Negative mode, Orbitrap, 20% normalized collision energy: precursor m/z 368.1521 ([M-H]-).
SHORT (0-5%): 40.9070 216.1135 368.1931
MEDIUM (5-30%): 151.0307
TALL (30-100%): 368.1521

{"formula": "C19H20FN5O2", "smiles": "O=C(c1n[nH]c2c1CCCC2)N1CCC(Nc2nc3c(F)cccc3o2)C1"}
